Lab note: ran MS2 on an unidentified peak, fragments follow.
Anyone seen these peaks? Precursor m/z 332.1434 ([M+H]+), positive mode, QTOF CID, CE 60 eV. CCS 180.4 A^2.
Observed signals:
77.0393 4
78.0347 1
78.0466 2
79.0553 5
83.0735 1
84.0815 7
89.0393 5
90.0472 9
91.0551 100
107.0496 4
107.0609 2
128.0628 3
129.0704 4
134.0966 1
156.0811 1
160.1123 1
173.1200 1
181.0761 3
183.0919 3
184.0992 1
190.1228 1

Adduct [M+H]+ -> M = 332.1434 - 1.0073 = 331.1361 Da
Taking C17H21N3O2S from the 53 candidates at 10 ppm (+2.0 ppm error, RDBE 9).
Fragment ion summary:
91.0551 C7H7+, loss of C10H15N3O2S; benzyl/tropylium
90.0472 C7H6+, loss of C10H16N3O2S
89.0393 C7H5+, loss of C10H17N3O2S
84.0815 C5H10N+, loss of C12H12N2O2S; tetrahydropyridinium (piperidine type)
79.0553 C6H7+, loss of C11H15N3O2S
77.0393 C6H5+, loss of C11H17N3O2S; phenyl
Product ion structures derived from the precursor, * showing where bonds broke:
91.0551 *Cc1cccc(*)c1
90.0472 *Cc1cccc(*)c1
89.0393 *Cc1cccc(*)c1
84.0815 *N1CCCCC1
The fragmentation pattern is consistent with c1c(CNc2ccccn2)cccc1S(=O)(=O)N1CCCCC1, formula C17H21N3O2S.
